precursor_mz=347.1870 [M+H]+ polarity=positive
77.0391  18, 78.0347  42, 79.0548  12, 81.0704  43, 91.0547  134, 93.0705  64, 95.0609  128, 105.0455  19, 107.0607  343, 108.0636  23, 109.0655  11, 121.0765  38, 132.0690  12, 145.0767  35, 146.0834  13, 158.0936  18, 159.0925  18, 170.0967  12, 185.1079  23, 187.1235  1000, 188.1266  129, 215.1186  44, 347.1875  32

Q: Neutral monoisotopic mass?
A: 346.1794
Q: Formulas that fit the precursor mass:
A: C21H22N4O (+1.0 ppm), C12H29Cl2FN6 (-5.1 ppm), C18H28F2O2S (+5.5 ppm), C14H27N4O4P (+7.9 ppm), C11H25F3N6OS (+10.0 ppm); 46 CHNOPSFCl formulas within 10 ppm
Q: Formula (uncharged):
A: C21H22N4O
Q: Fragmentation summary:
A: 215.1186 C13H15N2O+, 187.1235 C12H15N2+, 107.0607 C6H7N2+, 95.0609 C5H7N2+, 93.0705 C7H9+, 91.0547 C7H7+, 81.0704 C6H9+, 78.0347 C5H4N+
Q: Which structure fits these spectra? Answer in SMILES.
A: c1ccc(Cc2noc(C34CCCC3CN(c3ccccn3)C4)n2)cc1
Q: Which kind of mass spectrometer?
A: Bruker timsTOF Pro 2
Q: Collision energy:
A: 40 eV
Q: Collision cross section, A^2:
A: 177.0
